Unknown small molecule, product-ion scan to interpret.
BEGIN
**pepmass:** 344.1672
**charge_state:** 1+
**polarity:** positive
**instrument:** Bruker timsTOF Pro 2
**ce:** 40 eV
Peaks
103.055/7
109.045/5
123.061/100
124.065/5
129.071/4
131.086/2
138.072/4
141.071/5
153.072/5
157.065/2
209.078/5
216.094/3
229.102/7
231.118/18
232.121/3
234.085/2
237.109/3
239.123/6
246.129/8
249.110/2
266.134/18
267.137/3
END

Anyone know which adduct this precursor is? [M+H]+. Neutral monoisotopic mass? 343.1584. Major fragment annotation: 266.134 C18H17FN+; 153.072 C9H10FO+; 141.071 C8H10FO+; 138.072 C8H9FN+; 123.061 C8H8F+; 109.045 C7H6F+. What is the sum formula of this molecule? C20H22FNO3. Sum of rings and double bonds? 10. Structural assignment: COCc1cc(CNC(=O)C2(O)CCc3ccccc3C2)ccc1F.
